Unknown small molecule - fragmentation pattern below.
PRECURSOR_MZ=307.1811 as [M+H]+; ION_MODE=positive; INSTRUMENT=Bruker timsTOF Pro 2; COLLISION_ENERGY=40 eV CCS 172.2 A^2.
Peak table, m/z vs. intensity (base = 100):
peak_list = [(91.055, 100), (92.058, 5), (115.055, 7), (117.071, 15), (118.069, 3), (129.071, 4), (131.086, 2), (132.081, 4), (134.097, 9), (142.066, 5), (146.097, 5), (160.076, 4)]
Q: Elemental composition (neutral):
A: C20H22N2O
Q: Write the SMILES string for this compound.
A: c1ccccc1C1(NC(=O)N2CC(C)C2c2ccccc2)CC1
Q: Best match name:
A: 3-methyl-2-phenyl-N-(1-phenylcyclopropyl)azetidine-1-carboxamide
